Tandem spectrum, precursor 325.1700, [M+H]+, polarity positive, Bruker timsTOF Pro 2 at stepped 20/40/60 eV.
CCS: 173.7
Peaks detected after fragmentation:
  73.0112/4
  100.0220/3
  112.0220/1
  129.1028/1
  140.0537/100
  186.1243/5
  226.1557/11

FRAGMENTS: 226.1557 C11H20N3O2+, 186.1243 C8H16N3O2+, 140.0537 C7H10NS+, 100.0220 C4H6NS+
FORMULA: C15H24N4O2S
NAME: 1-(4-acetylpiperazin-1-yl)-2-{[2-(5-methyl-1,3-thiazol-2-yl)propan-2-yl]amino}ethan-1-one
SMILES: CC(=O)N1CCN(C(=O)CNC(C)(C)c2ncc(C)s2)CC1
